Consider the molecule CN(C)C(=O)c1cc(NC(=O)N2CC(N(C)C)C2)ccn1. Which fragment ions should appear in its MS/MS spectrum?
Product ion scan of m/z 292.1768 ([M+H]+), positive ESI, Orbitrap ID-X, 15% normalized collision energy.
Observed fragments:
58.0651 12
72.0807 3
101.1073 72
192.0767 100
292.1769 18
